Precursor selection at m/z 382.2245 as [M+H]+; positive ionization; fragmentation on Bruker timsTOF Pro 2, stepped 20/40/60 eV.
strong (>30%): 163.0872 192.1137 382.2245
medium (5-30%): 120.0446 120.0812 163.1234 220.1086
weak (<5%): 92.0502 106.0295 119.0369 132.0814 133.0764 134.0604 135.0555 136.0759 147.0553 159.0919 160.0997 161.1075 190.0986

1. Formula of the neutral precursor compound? C21H27N5O2
2. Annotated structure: c1cccc(N2CCN(C(=O)CNC(=O)c3ccc(CN(C)C)nc3)CC2)c1
